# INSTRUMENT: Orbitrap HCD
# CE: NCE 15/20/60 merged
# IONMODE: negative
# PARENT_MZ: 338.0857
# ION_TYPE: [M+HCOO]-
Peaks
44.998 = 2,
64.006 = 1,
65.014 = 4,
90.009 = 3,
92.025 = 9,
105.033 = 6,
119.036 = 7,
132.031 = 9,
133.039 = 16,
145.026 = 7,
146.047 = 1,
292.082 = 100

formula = C13H10F3N5
smiles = FC(F)(F)c1cccc(CNc2ncnc3[nH]ncc23)c1
